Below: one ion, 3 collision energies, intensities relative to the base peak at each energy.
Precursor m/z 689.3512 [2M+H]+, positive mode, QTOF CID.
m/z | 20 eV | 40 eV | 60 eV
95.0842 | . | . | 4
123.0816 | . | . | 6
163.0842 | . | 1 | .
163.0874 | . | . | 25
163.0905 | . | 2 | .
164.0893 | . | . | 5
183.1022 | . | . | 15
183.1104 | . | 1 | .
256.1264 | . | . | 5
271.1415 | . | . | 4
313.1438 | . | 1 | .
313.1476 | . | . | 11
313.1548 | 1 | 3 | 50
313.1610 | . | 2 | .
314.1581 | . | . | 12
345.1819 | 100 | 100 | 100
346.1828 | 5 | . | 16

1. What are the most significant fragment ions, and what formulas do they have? 345.1819 C19H25N2O4+, 313.1548 C18H21N2O3+, 183.1022 C10H15O3+, 163.0874 C9H11N2O+
2. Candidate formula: C19H24N2O4
3. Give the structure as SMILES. O=C(CC1(CC(=O)OC)CCCC1)Nc1cccc2c1CN(C)C2=O
